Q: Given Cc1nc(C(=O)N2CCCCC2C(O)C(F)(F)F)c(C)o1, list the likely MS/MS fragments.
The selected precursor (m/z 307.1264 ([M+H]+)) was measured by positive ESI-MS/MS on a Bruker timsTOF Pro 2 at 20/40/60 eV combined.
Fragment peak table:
82.029|14,96.045|2,124.040|100,142.051|4,166.085|10,289.116|24,307.127|36
CCS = 159.9
